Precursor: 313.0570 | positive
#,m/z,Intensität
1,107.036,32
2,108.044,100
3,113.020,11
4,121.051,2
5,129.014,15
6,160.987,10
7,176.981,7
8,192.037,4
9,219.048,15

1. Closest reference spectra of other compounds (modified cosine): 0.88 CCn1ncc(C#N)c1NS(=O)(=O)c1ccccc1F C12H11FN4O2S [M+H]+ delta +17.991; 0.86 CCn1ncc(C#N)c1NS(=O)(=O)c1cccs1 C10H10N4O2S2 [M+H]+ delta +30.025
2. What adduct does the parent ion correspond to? [M+H]+
3. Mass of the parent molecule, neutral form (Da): 312.0493
4. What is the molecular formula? C12H10F2N4O2S
5. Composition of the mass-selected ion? C12H11F2N4O2S+
6. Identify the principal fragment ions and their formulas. 176.981 C6H3F2O2S+; 160.987 C6H3F2OS+; 113.020 C6H3F2+
7. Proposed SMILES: CCn1ncc(C#N)c1NS(=O)(=O)c1c(F)cccc1F
8. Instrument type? Bruker timsTOF Pro 2
9. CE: 40 eV
10. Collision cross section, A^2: 162.1
